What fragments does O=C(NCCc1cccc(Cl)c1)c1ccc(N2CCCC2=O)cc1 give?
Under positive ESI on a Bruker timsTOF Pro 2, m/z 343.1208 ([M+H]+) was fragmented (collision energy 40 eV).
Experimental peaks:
dominant [above 30% of base peak]	188.071 [C11H10NO2+]
intermediate [5-30%]	103.055 [C8H7+], 139.032 [C8H8Cl+], 160.076 [C10H10NO+], 162.092 [C10H12NO+]
minor [below 5%]	117.058 [C8H7N+]
CCS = 185.4
